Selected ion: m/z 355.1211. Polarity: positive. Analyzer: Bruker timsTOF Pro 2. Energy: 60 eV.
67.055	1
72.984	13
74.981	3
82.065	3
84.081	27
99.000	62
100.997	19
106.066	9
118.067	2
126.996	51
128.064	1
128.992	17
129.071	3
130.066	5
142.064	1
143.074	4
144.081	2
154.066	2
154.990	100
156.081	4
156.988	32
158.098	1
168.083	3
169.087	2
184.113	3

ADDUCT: [M+H]+
NEUTRAL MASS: 354.1135
FORMULA: C20H19ClN2O2
FRAGMENTS: 156.081 C11H10N+; 154.990 C7H4ClO2+; 143.074 C10H9N+; 130.066 C9H8N+; 126.996 C6H4ClO+; 106.066 C7H8N+; 99.000 C5H4Cl+; 84.081 C5H10N+
GROUPS: amide; phenol; benzene ring; indole; piperidine; aryl chloride
SMILES: O=C(c1cc(Cl)ccc1O)N1CCC(c2c[nH]c3ccccc23)CC1
